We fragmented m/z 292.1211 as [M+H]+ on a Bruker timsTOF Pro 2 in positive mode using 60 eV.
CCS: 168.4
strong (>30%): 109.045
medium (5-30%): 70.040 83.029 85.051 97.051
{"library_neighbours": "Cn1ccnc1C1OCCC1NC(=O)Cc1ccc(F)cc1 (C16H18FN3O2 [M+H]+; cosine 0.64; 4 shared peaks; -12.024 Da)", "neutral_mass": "291.1132", "formula": "C13H14FN5O2", "smiles": "CNC(=O)Cn1cnc(NC(=O)Cc2ccccc2F)n1"}
